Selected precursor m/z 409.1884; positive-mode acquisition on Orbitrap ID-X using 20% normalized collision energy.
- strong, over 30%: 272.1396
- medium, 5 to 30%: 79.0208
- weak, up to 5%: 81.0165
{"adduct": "[M+H]+", "formula": "C22H24N4O4", "fragments": "272.1396 C15H18N3O2+", "class": "Organoheterocyclic compounds > Pyridopyrimidines", "groups": "carboxylic acid, aniline nitrogen, benzene ring, pyridine, morpholine, pyrimidine", "smiles": "Cc1cc(C(C)Nc2ccccc2C(=O)O)c2nc(N3CCOCC3)cc(=O)n2c1"}
